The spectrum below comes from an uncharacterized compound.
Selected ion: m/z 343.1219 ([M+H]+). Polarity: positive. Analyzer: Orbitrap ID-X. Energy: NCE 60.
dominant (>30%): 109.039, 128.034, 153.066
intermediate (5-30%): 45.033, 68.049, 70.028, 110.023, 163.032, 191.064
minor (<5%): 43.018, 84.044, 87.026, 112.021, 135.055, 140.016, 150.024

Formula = C17H18N4O2S
Rdbe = 11
Smiles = Cc1cc(C(=O)NCCn2nc(-c3cccs3)cc2C2CC2)no1
